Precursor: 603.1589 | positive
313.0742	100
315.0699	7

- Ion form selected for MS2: [2M+Na]+
- State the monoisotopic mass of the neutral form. 290.0837
- Molecular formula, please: C13H14N4O2S
- Which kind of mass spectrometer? Bruker timsTOF Pro 2
- CE: 20 eV
- CCS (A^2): 259.4
